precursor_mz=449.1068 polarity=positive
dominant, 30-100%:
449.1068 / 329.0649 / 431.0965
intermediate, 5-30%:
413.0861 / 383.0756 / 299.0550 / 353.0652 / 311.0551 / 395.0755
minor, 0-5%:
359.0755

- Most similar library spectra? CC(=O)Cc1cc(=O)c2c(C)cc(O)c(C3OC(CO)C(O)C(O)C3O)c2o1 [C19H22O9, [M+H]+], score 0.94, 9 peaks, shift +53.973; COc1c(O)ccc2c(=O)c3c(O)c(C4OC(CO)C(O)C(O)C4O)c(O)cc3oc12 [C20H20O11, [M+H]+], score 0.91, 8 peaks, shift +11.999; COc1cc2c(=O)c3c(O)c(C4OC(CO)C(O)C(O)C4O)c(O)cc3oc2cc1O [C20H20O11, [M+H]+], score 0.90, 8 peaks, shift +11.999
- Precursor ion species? [M+H]+
- Determine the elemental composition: C21H20O11
- How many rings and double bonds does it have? 12
- Which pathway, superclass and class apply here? Shikimates and Phenylpropanoids / Flavonoids
- List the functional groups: phenol; alcohol; benzene ring
- Tentative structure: c12c(O)cc(O)c(C3OC(CO)C(O)C(O)C3O)c1oc(-c1ccc(O)c(O)c1)cc2=O
- Give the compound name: Orientin
- Instrument: Orbitrap ID-X
- Which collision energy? 20% (normalized)
